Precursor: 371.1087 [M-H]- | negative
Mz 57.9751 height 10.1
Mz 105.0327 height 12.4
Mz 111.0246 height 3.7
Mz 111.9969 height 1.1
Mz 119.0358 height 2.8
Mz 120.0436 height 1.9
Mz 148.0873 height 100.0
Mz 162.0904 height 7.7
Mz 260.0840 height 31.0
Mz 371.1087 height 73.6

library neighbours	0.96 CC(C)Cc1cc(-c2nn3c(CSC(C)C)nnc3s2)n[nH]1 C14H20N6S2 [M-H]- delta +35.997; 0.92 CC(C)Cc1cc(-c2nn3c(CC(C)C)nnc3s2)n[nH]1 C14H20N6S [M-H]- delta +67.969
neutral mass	372.1169
formula	C17H17FN6OS
fragments	111.0246 C6H4FO-
groups	benzene ring; pyrazole; aryl fluoride
smiles	CC(C)Cc1cc(-c2nn3c(COc4ccc(F)cc4)nnc3s2)n[nH]1
instrument	Orbitrap ID-X
collision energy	merged NCE 20/45/60
